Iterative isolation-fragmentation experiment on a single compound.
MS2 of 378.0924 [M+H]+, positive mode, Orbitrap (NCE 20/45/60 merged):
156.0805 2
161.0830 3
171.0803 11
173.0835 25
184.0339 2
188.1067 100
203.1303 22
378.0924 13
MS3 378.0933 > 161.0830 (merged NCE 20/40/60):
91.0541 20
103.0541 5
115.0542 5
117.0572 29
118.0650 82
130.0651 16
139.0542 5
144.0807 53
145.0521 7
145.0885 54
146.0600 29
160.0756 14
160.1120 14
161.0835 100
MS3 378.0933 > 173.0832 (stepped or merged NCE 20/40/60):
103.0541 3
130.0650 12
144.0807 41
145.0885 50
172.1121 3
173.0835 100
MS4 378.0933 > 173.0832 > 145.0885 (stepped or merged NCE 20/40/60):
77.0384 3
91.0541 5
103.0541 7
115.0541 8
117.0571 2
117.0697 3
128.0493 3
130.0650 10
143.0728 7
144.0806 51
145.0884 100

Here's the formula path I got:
C19H21ClNO3S+ -(C9H10ClO2S)-> C10H11NO+
1. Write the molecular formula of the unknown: C19H20ClNO3S
2. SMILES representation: CC1(C)C=C(C)c2cccc(OC)c2N1S(=O)(=O)c1ccc(Cl)cc1
